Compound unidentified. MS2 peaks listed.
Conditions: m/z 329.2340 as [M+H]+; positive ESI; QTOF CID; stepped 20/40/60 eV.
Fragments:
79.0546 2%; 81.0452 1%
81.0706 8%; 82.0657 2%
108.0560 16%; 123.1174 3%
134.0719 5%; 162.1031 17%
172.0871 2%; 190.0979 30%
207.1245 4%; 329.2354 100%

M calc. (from [M+H]+): 329.2340 - 1.0073 = 328.2267 Da
Formula: C19H28N4O, +1.3 ppm, RDBE 8 (one of 14 candidates at 10 ppm).
Top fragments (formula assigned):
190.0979 C10H12N3O+, loss of C9H17N
162.1031 C9H12N3+, loss of C10H17NO
134.0719 C7H8N3+, loss of C12H21NO
108.0560 C5H6N3+, loss of C14H23NO
81.0706 C6H9+, loss of C13H20N4O
Cleaved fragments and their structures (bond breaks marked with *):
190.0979 *C(=O)C1CCN(c2cnccn2)CC1
162.1031 *C1CCN(c2cnccn2)CC1
81.0706 *CC1CCC(*)C1
Verdict: CC(NC(=O)C1CCN(c2cnccn2)CC1)C1CC2CCC1C2 (formula C19H28N4O).
